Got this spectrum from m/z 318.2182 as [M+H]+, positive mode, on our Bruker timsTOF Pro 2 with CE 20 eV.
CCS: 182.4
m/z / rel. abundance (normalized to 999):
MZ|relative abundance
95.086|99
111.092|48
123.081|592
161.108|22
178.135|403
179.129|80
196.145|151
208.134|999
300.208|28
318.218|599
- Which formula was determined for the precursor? C18H28N3O2+
- Give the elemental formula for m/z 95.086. C7H11+
- Top-ranked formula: C18H27N3O2
- Key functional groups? amide; pyrazole
- Top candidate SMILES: Cc1nn(C)c(C)c1C1OCCC1NC(=O)C1=CCCCCC1
